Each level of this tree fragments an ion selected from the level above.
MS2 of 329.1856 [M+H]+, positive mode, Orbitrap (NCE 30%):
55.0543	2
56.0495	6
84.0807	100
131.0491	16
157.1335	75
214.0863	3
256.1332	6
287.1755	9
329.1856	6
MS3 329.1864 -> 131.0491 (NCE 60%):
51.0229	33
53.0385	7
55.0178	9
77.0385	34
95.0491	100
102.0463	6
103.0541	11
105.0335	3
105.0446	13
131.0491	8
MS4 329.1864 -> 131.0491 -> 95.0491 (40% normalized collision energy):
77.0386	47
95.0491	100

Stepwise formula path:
C19H25N2O3+ -(C10H18N2O2)-> C9H7O+ -(C3)-> C6H7O+
{"formula": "C19H24N2O3", "smiles": "N1(C(=O)CCc2cc3ccccc3o2)CCC(N(C)C(C)=O)CC1", "name": "N-{1-[3-(1-benzofuran-2-yl)propanoyl]piperidin-4-yl}-N-methylacetamide"}
